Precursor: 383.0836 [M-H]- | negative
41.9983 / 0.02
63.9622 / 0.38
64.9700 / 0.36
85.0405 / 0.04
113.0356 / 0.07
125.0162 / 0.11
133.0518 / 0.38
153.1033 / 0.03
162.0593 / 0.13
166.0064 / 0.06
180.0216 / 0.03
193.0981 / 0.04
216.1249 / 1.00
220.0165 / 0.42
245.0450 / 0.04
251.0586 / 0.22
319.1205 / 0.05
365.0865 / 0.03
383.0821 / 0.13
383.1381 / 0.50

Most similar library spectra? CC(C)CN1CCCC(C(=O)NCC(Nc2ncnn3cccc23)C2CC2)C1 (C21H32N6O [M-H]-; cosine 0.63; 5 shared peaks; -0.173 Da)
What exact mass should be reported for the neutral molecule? 384.0911
Proposed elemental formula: C17H21ClN2O4S
Fragment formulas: 220.0165 C11H7ClNO2-; 64.9700 HO2S-; 63.9622 O2S-
Instrument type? Orbitrap ID-X
Which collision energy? NCE 30
